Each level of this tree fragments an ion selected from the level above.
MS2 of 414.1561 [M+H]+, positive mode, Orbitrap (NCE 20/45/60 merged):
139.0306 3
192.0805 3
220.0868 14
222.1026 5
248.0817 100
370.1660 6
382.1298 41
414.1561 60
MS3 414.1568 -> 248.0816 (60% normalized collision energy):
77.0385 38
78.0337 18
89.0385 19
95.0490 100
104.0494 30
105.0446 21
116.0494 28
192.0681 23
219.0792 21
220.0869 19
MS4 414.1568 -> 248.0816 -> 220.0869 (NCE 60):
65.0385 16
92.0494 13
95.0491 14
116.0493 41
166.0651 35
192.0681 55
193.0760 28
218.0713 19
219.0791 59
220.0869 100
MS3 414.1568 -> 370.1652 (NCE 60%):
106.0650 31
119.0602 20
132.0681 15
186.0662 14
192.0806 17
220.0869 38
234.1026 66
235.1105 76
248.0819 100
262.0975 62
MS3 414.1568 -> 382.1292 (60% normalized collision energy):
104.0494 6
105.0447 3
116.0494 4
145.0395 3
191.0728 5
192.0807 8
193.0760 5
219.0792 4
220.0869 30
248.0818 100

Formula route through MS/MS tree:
C23H20N5O3+ -(C8H10N2O2)-> C15H10N3O+ -(CO)-> C14H10N3+
C23H20N5O3+ -(CO2)-> C22H20N5O+
C23H20N5O3+ -(CH4O)-> C22H16N5O2+
Question: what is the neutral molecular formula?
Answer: C23H19N5O3
Question: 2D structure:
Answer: COC(=O)Nc1ccc(NC(=O)c2cn(-c3ccccc3)nc2-c2cccnc2)cc1
